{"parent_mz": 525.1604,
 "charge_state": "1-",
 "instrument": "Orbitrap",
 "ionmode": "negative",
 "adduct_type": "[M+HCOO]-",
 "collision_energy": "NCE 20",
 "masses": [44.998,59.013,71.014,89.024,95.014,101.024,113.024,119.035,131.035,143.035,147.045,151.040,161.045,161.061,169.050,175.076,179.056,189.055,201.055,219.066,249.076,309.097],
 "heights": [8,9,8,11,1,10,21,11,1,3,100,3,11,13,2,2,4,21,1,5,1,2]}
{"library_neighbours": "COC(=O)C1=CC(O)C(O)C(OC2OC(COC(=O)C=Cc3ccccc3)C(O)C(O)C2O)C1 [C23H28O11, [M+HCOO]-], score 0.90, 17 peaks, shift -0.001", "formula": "C23H28O11", "fragments": "189.055 C11H9O3-; 161.061 C10H9O2-; 147.045 C9H7O2-; 119.035 C4H7O4-; 113.024 C5H5O3-", "class": "Fatty acyl glycosides", "groups": "ester; alcohol; methoxy; glycoside; benzene ring", "smiles": "COC(=O)C1=CC(O)C(O)C(OC2OC(CO)C(O)C(O)C2OC(=O)C=Cc2ccccc2)C1"}
